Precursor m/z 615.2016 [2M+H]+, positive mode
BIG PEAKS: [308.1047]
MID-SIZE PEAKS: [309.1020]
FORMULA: C17H13N3O3
PRECURSOR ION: C34H27N6O6+
RDBE: 13
INSTRUMENT: Bruker timsTOF Pro 2
COLLISION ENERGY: 20 eV
CCS: 236.0
